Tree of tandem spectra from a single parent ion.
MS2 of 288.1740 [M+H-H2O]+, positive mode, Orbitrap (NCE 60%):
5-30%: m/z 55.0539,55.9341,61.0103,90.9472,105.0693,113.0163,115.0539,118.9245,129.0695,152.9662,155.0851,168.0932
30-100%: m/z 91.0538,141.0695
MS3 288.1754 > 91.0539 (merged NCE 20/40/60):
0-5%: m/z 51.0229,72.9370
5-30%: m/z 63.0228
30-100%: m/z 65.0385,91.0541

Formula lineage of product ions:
C21H22N+ -(C14H15N)-> C7H7+
What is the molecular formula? C21H23NO. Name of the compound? 7a-methyl-1,3-diphenyloctahydro-4H-isoindol-4-one. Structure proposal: CC12CCCC(=O)C1C(c1ccccc1)NC2c1ccccc1.
